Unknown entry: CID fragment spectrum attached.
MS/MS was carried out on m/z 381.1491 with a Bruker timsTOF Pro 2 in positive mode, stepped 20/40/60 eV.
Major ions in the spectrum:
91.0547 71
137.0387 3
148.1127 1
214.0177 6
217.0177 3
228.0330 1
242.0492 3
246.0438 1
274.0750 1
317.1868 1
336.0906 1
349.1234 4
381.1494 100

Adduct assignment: [M+H]+. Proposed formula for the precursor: C18H25N2O5S+. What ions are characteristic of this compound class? 91.0547 = benzyl/tropylium. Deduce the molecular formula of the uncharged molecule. C18H24N2O5S. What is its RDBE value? 8. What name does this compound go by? methyl 4-[(3-aminopropyl)(benzyl)sulfamoyl]-2,5-dimethylfuran-3-carboxylate. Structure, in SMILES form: COC(=O)c1c(C)oc(C)c1S(=O)(=O)N(CCCN)Cc1ccccc1.
